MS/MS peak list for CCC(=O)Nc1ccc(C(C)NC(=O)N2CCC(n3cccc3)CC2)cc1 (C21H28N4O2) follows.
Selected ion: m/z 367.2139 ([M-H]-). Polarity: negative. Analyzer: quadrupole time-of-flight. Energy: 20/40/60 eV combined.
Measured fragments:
174.0921 100 C11H12NO-
192.1140 31 C10H14N3O-
118.0659 22 C8H8N-
367.2150 19 C21H27N4O2-
148.0766 3 C9H10NO-
